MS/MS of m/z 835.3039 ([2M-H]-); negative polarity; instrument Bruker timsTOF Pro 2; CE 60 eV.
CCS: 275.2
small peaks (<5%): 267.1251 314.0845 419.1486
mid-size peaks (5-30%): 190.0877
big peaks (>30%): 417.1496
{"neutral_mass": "418.1562", "formula": "C21H26N2O5S", "precursor_ion": "C42H51N4O10S2-", "fragments": "190.0877 C11H12NO2-", "smiles": "CC(C)(C)c1ccc(O)c(NC(=O)c2cccc(S(=O)(=O)N3CCOCC3)c2)c1"}
